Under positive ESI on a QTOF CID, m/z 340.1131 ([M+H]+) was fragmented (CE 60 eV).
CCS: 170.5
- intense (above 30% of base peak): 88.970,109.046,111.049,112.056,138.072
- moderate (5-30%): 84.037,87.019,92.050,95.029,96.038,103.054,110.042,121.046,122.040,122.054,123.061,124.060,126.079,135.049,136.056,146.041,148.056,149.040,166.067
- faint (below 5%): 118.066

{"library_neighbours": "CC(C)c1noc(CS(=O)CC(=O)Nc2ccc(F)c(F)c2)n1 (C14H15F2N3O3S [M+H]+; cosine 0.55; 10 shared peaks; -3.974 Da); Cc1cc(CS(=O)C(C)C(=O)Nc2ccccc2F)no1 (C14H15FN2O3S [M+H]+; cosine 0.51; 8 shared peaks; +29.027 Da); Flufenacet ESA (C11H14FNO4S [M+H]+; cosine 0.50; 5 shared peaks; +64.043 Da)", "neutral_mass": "339.1053", "formula": "C15H18FN3O3S", "precursor_ion": "C15H19FN3O3S+", "smiles": "CC(C)c1noc(CS(=O)C(C)C(=O)Nc2cccc(F)c2)n1", "name": "N-(3-fluorophenyl)-2-{[3-(propan-2-yl)-1,2,4-oxadiazol-5-yl]methanesulfinyl}propanamide"}
